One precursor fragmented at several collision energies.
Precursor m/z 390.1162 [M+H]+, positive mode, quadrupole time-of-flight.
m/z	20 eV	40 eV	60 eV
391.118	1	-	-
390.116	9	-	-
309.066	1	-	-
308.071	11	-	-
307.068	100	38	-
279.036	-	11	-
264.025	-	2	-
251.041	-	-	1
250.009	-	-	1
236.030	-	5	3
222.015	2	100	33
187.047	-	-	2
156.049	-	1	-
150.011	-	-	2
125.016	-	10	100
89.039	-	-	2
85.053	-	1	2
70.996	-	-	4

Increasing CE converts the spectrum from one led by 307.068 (C15H16ClN2OS+) to one led by 125.016 (C5H5N2S+).
Formula: C18H20ClN5OS
Q: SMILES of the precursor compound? Cn1ncnc1C1COCCN1Cc1csc(Cc2ccc(Cl)cc2)n1
